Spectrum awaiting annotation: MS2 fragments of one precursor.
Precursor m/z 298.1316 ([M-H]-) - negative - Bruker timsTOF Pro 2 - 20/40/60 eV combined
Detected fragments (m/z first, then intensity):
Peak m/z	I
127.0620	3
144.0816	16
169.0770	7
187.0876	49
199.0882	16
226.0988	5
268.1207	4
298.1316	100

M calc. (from [M-H]-): 298.1316 + 1.0073 = 299.1389 Da
A 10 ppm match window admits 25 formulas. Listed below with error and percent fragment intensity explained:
C7H19ClFN9O +1.2 ppm, 93%
C15H17N5O2 +2.2 ppm, 100%
C10H18ClN9 +5.0 ppm, 89%
C10H15F2N9 -9.9 ppm, 96%
Annotation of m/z 268.1207 as C14H14N5O- requires C15H17N5O2; C10H15F2N9 cannot supply it.
best_formula=C15H17N5O2 ppm_error=+2.2 rdbe=10
Main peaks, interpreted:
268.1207 C14H14N5O-, loss of formaldehyde (CH2O)
199.0882 C12H11N2O-, loss of C3H5N3O
187.0876 C11H11N2O-, loss of C4H5N3O
169.0770 C11H9N2-, loss of C4H7N3O2
144.0816 C10H10N-, loss of C5H6N4O2
Compound: Cc1ccc2[nH]c(C(=O)NCc3nnc(CO)[nH]3)cc2c1C; Formula: C15H17N5O2
